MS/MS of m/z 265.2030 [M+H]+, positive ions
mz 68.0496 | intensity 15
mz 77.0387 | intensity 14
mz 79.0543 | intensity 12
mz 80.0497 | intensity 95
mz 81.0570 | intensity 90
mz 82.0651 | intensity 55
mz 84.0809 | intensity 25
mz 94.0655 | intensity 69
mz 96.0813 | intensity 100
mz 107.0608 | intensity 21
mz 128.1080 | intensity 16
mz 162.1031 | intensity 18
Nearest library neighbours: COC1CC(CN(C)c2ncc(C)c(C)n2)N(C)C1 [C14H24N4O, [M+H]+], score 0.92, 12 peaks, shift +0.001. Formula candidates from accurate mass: C14H24N4O (+2.7 ppm), C12H29N2O2P (-3.6 ppm), C13H29ClN2O (-4.2 ppm), C13H28O5 (+7.8 ppm); 6 CHNOPSFCl formulas within 10 ppm. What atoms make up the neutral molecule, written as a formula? C14H24N4O. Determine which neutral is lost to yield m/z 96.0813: C8H15N3O. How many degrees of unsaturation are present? 5. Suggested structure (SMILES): COC1CC(CN(C)c2nc(C)cc(C)n2)N(C)C1. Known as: N-{[(2S,4S)-4-methoxy-1-methylpyrrolidin-2-yl]methyl}-N,4,6-trimethylpyrimidin-2-amine. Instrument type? Bruker timsTOF Pro 2. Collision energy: 60 eV. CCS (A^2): 156.9.
